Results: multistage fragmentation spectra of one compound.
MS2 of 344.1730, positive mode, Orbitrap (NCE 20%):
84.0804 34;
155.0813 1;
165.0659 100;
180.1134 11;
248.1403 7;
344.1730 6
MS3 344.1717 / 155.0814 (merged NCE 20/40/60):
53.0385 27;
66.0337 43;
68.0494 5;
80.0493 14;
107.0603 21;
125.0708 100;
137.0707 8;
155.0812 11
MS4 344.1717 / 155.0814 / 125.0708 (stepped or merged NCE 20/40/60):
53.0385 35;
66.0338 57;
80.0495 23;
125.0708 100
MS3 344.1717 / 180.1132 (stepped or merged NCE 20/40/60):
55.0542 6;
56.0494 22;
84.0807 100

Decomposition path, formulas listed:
C17H22N5O3+, minus C8H8N2O2 gives C9H14N3O+
Question: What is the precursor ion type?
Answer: [M+H]+
Question: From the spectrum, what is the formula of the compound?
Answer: C17H21N5O3
Question: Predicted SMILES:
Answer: Cc1ncn(CC(=O)N2CCCC(Oc3ncccn3)C2)c(=O)c1C
